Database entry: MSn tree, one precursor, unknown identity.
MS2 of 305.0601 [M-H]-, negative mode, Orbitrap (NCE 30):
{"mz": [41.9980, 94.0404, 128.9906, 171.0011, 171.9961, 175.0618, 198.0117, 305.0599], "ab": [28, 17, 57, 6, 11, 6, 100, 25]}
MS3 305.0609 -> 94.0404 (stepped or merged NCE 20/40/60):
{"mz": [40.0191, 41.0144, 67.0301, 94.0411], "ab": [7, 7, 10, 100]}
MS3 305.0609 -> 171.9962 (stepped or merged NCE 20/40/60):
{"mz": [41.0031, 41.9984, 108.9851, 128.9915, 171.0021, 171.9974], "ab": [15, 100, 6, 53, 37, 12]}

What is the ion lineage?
C14H11ClFN4O- -(C10H7ClFNO)-> C4H4N3-
FORMULA	C14H12ClFN4O
SMILES	O=C(NC1CN(c2cnccn2)C1)c1cc(F)cc(Cl)c1
